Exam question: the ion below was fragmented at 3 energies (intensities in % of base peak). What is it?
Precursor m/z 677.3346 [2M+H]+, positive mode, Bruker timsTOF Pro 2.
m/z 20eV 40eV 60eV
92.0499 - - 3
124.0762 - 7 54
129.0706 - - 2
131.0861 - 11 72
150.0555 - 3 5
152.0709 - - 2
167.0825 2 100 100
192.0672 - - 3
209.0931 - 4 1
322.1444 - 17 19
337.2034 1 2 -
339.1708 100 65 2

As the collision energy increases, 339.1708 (C20H23N2O3+) gives way to 167.0825 (C8H11N2O2+) as the dominant ion.
FRAGMENTS: 339.1708 C20H23N2O3+; 322.1444 C20H20NO3+; 167.0825 C8H11N2O2+; 131.0861 C10H11+; 124.0762 C7H10NO+
FORMULA: C20H22N2O3
SMILES: C1Cc2ccccc2C(CC(=O)Nc2cc(C(N)=O)ccc2OC)C1
NAME: 4-methoxy-3-[2-(1,2,3,4-tetrahydronaphthalen-1-yl)acetamido]benzamide
